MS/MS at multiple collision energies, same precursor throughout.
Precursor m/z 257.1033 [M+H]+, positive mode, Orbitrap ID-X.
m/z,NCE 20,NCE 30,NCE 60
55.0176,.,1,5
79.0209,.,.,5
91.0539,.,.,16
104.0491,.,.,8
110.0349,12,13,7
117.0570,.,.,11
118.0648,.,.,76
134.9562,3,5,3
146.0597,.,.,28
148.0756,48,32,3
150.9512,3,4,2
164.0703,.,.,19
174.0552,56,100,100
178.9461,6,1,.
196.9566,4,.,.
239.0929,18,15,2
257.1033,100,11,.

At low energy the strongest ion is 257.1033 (C13H13N4O2+), but at high energy 174.0552 (C10H8NO2+) outgrows it.
FRAGMENTS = 239.0929 C13H11N4O+; 174.0552 C10H8NO2+; 148.0756 C9H10NO+; 146.0597 C9H8NO+; 118.0648 C8H8N+; 117.0570 C8H7N+; 110.0349 C4H4N3O+; 91.0539 C7H7+
FORMULA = C13H12N4O2
SMILES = O=C1CCc2cc(C(=O)Nc3ccn[nH]3)ccc2N1
